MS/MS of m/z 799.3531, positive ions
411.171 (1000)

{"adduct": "[2M+Na]+", "neutral_mass": "388.1821", "formula": "C21H28N2O3S", "instrument": "Bruker timsTOF Pro 2", "collision_energy": "20 eV", "ccs": "224.2"}
